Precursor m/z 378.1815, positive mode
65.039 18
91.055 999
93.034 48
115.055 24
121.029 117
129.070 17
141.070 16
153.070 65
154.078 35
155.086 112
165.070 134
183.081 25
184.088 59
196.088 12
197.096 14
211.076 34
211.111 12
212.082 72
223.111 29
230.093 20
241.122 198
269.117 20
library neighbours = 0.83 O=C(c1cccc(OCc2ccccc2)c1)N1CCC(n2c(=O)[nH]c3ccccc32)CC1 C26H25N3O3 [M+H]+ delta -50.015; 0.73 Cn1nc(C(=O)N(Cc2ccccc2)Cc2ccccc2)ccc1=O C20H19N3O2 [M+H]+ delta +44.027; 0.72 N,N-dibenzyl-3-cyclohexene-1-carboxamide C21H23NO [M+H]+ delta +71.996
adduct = [M+H]+
formula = C22H23N3O3
fragments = 212.082 C12H10N3O+; 165.070 C13H9+; 155.086 C12H11+; 121.029 C7H5O2+; 91.055 C7H7+
rdbe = 13
smiles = O=C(Nc1cc(C2CCOCC2)[nH]n1)c1cccc(OCc2ccccc2)c1
instrument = Bruker timsTOF Pro 2
collision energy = 60 eV
ccs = 201.8
